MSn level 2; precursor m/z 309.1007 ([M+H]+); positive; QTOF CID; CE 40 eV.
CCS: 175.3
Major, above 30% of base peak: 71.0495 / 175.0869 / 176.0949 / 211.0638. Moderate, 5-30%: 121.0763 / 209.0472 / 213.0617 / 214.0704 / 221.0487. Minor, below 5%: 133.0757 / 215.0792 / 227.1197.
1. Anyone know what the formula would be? C15H17ClN2O3
2. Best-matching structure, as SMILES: O=C(Nc1ccc(N2CCCC2=O)c(Cl)c1)C1CCCO1
